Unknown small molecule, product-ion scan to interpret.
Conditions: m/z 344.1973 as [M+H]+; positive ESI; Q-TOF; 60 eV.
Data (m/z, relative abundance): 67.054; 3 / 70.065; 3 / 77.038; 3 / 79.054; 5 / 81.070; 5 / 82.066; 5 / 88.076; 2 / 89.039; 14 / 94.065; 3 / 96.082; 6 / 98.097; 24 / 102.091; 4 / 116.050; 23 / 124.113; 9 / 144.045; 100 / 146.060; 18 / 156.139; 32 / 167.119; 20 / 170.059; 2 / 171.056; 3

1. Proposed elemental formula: C19H25N3O3
2. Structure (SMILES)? COCCN1CCC(CNC(=O)c2cc(=O)c3ccccc3[nH]2)CC1
